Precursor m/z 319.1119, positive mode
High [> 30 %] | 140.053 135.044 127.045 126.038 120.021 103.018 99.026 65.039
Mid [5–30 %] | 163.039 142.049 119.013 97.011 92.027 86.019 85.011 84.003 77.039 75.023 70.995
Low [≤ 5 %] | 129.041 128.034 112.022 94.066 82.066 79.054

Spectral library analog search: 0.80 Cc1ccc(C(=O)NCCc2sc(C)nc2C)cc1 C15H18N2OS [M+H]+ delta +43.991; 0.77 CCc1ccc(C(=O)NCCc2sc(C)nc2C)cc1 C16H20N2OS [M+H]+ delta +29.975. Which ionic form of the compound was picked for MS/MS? [M+H]+. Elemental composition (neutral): C16H18N2O3S. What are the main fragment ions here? 140.053 C7H10NS+, 135.044 C8H7O2+, 127.045 C6H9NS+, 126.038 C6H8NS+, 120.021 C7H4O2+, 103.018 C7H3O+, 77.039 C6H5+, 75.023 C6H3+. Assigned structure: COC(=O)c1ccc(C(=O)NCCc2sc(C)nc2C)cc1. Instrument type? Bruker timsTOF Pro 2. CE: 60 eV. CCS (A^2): 178.4.
